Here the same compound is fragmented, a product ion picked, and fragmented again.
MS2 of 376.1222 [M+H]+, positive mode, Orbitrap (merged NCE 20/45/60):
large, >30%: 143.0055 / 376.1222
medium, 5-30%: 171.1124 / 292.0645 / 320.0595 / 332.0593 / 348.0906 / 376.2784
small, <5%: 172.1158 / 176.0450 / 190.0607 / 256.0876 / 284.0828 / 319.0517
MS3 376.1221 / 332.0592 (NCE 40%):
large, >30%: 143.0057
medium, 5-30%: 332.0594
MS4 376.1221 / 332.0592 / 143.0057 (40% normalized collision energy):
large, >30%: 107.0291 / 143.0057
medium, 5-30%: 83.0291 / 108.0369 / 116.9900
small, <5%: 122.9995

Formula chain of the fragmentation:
C19H20ClFN3O2+, minus C3H8 gives C16H12ClFN3O2+, minus C9H7N3O2 gives C7H5ClF+
Write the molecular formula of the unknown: C19H19ClFN3O2. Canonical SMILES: CCOc1cc2ncnc(NCc3c(F)cccc3Cl)c2cc1OCC. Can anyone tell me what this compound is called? N-(2-chloro-6-fluorobenzyl)-6,7-diethoxyquinazolin-4-amine.
